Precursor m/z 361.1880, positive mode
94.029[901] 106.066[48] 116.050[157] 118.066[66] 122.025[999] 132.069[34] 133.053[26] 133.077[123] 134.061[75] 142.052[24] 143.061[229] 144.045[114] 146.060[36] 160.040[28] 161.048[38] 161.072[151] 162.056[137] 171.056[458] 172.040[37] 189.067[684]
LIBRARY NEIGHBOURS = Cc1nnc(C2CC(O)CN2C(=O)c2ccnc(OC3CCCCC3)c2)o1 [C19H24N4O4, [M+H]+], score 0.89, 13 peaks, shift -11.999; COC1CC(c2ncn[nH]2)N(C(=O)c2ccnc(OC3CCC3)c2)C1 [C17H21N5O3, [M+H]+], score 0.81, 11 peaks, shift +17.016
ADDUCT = [M+H]+
FORMULA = C18H24N4O4
RDBE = 9
SMILES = CCC(C)Oc1cc(C(=O)N2CC(OC)CC2c2nnc(C)o2)ccn1
INSTRUMENT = Bruker timsTOF Pro 2
COLLISION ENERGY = 60 eV
CCS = 184.4
